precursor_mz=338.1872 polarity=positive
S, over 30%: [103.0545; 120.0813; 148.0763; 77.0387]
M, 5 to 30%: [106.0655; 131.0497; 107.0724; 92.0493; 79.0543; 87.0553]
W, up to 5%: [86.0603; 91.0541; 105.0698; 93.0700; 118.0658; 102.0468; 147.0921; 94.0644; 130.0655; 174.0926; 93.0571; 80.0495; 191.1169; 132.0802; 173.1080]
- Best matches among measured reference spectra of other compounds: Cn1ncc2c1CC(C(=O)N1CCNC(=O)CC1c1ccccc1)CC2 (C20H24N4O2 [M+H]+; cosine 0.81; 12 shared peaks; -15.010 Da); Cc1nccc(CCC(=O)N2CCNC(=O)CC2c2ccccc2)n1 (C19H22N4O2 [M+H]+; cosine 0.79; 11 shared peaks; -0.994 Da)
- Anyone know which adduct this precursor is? [M+H]+
- What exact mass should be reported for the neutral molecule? 337.1790
- Formula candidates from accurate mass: C13H23N9S (+0.6 ppm), C20H23N3O2 (+2.7 ppm), C18H22F3N3 (+9.9 ppm); 30 CHNOPSFCl formulas within 10 ppm
- Empirical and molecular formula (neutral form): C20H23N3O2
- Groups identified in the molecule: amide; lactam; benzene ring; pyridine
- Structure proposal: Cc1cncc(CCC(=O)N2CCNC(=O)CC2c2ccccc2)c1
- Which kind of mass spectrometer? Bruker timsTOF Pro 2
- CE: 60 eV
- CCS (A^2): 178.3
